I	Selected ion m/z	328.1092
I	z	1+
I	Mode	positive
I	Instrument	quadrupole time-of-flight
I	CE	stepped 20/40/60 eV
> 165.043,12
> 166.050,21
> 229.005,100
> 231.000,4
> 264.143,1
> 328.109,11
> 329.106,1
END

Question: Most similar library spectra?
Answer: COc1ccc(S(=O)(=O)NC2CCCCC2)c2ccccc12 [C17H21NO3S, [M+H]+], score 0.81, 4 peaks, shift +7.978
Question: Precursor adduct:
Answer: [M+Na]+
Question: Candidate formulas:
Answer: C9H18F3N3O5 (+0.4 ppm), C15H19N3O2S (+0.6 ppm), C14H21ClFNO3 (+1.9 ppm), C13H21FNO4P (+2.5 ppm); 40 CHNOPSFCl formulas within 10 ppm
Question: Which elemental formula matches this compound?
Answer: C15H19N3O2S
Question: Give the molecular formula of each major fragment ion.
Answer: 229.005 C9H6N2NaO2S+, 166.050 C9H7N2Na+, 165.043 C9H6N2Na+
Question: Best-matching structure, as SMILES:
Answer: O=S(=O)(Nc1cccc2cccnc12)N1CCCCCC1
